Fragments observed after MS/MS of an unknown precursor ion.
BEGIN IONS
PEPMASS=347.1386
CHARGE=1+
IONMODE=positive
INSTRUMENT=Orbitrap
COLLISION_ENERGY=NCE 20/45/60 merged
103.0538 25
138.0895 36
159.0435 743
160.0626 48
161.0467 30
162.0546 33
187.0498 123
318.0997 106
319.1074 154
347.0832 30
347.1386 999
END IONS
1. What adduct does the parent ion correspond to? [M+H]+
2. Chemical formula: C21H18N2O3
3. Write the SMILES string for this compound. CCOc1ccc(NC(=O)c2oc3ccccc3c2C)c2cccnc12
